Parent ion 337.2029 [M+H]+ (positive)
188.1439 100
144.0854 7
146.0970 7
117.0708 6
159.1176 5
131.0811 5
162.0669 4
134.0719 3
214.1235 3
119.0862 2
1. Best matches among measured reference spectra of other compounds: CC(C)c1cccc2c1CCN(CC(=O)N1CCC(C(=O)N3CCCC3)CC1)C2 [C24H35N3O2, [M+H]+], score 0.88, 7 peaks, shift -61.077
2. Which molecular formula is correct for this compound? C20H24N4O
3. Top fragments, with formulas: 188.1439 C13H18N+; 162.0669 C8H8N3O+; 159.1176 C12H15+; 146.0970 C10H12N+; 134.0719 C7H8N3+; 117.0708 C9H9+
4. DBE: 11
5. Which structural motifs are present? tertiary amine; benzene ring; pyrazole
6. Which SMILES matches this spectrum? CC(C)c1cccc2c1CCN(Cc1cc(-c3cnn(C)c3)no1)C2
7. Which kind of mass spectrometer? Bruker timsTOF Pro 2
8. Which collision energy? 40 eV
9. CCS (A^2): 193.6
